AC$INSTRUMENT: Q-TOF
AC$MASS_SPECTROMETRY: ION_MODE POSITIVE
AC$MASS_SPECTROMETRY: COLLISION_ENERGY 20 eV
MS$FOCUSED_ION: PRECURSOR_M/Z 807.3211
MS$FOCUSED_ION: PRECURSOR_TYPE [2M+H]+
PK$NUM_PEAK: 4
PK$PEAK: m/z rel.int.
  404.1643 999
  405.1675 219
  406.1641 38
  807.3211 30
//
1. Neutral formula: C20H25N3O4S
